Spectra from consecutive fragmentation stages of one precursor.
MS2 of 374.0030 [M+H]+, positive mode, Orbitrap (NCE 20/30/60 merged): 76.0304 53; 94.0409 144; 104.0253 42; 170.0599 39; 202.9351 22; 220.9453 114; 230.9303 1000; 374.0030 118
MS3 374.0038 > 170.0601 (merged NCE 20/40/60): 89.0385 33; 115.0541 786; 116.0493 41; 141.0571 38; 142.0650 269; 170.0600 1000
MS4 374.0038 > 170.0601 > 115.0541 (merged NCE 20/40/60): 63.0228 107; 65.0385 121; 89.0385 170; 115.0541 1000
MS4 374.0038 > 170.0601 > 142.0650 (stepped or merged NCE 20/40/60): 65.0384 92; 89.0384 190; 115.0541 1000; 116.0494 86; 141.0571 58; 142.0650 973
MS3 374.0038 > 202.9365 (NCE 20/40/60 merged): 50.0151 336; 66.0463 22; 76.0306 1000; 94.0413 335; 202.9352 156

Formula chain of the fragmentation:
C17H13INO+ -(C6H5I)-> C11H8NO+ -(C2HNO)-> C9H7+
C17H13INO+ -(C6H5I)-> C11H8NO+ -(CO)-> C10H8N+
C17H13INO+ -(C11H9NO)-> C6H4I+
{"formula": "C17H12INO", "smiles": "O=C(c1ccc(I)cc1)c1c[nH]cc1-c1ccccc1", "name": "(4-iodophenyl)(4-phenyl-1H-pyrrol-3-yl)methanone"}
